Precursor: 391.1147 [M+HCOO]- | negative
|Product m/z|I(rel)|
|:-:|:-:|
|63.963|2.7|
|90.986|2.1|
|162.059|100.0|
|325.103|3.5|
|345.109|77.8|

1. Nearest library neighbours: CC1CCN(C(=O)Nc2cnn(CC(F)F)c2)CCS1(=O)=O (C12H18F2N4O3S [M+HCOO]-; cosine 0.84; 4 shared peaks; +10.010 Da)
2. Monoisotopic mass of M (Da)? 346.1163
3. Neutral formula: C15H20F2N2O3S
4. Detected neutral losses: CH2O2 (formic acid from the adduct) to 345.109
5. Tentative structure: Cc1cc(F)c(CNC(=O)N2CCS(=O)(=O)CCC2C)c(F)c1
6. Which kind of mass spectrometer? Bruker timsTOF Pro 2
7. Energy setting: 20/40/60 eV combined
8. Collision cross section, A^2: 186.1
